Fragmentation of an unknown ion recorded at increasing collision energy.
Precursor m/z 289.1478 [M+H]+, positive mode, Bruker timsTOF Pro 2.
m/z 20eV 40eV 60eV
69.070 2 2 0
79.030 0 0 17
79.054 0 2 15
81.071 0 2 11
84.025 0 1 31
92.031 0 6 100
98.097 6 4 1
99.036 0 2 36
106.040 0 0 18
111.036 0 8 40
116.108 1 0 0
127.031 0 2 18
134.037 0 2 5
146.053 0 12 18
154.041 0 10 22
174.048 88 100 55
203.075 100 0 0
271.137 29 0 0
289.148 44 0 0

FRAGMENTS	271.137 C12H17F2N4O+, 203.075 C7H9F2N4O+, 174.048 C6H6F2N3O+, 154.041 C6H5FN3O+, 146.053 C5H6F2N3+, 106.040 C5H4N3+, 81.071 C6H9+, 79.054 C6H7+
FORMULA	C12H18F2N4O2
SMILES	CC(C)(O)C1CN(C(=O)Nc2cnn(CC(F)F)c2)C1
NAME	N-[1-(2,2-difluoroethyl)-1H-pyrazol-4-yl]-3-(2-hydroxypropan-2-yl)azetidine-1-carboxamide
